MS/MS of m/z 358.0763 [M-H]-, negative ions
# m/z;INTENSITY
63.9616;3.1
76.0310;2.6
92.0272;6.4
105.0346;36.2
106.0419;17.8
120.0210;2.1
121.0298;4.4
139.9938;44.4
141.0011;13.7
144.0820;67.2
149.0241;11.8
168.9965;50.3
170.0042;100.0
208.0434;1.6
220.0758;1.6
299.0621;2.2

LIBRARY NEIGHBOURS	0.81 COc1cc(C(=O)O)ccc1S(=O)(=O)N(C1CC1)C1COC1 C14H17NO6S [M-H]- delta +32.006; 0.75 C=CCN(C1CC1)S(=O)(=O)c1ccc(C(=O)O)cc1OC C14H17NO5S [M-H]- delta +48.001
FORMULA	C18H17NO5S
SMILES	COc1cc(C(=O)O)ccc1S(=O)(=O)N1CC2(CC2)c2ccccc21
NAME	4-({1',2'-dihydrospiro[cyclopropane-1,3'-indol]-1'-yl}sulfonyl)-3-methoxybenzoic acid
INSTRUMENT	Bruker timsTOF Pro 2
COLLISION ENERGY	40 eV
CCS	183.9
